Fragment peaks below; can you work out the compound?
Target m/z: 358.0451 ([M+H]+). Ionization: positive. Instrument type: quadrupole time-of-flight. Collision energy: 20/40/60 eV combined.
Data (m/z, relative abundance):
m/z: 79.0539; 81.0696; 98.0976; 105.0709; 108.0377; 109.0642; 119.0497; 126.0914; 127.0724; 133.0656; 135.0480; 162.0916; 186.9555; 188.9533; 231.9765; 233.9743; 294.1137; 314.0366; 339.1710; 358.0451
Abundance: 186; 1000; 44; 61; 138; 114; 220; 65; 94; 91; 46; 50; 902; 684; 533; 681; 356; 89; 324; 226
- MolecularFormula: C15H17BrFNO3
- Can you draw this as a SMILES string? O=C(Cc1ccc(F)c(Br)c1)NC1CCC(C(=O)O)CC1
